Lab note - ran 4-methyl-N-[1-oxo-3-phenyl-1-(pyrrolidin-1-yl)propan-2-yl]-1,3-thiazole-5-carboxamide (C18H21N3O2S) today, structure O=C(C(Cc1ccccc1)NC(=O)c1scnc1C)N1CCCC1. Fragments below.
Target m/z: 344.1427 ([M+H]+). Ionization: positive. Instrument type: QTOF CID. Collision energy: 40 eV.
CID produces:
70.995,2%
72.081,18%
98.006,6%
100.022,15%
120.082,32%
126.002,96%
153.013,3%
245.075,100%
247.072,7%
Ion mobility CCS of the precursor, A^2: 185.6
